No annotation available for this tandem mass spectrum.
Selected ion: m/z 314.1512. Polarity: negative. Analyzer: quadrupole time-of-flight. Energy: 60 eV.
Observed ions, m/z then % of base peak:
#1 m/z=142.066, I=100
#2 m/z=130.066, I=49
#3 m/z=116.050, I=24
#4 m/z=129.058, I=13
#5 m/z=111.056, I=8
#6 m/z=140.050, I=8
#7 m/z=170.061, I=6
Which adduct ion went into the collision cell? [M-H]-. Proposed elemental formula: C17H21N3O3. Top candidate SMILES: COC1CC(C(N)=O)N(C(=O)Cn2c(C)cc3ccccc32)C1.
